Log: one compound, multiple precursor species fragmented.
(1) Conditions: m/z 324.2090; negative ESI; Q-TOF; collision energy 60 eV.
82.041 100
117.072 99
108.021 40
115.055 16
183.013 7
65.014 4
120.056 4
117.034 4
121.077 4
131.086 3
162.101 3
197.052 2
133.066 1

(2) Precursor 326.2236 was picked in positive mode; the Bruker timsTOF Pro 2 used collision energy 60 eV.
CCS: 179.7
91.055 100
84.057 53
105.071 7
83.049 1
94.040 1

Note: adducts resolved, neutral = 325.2163 from 324.2090 as [M-H]-; 325.2163 from 326.2236 as [M+H]+.
FORMULA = C20H27N3O
FRAGMENTS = from the [M-H]- precursor, 117.072 C9H9-, 115.055 C9H7-, 108.021 C4H2N3O-, 82.041 C3H4N3-, 65.014 C3HN2-
SMILES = CC(C)C(C(=O)Nc1ccn(C2CCCCC2)n1)c1ccccc1
